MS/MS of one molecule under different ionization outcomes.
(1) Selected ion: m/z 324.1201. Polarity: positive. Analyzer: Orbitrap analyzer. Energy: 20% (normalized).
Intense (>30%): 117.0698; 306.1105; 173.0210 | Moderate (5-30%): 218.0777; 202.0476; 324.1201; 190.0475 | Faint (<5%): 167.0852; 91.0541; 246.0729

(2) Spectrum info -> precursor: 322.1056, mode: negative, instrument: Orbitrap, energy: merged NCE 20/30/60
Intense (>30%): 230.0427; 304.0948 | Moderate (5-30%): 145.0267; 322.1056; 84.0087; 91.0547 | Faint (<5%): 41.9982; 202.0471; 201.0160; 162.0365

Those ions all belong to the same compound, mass 323.1128 from 324.1201 as [M+H]+; 323.1129 from 322.1056 as [M-H]-.
{"formula": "C17H16F3NO2", "fragments": "from the [M+H]+ precursor, 306.1105 C17H15F3NO+; 202.0476 C9H7F3NO+; 190.0475 C8H7F3NO+; 173.0210 C8H4F3O+; 117.0698 C9H9+", "smiles": "O=C(NCC(O)Cc1ccccc1)c1cccc(C(F)(F)F)c1"}
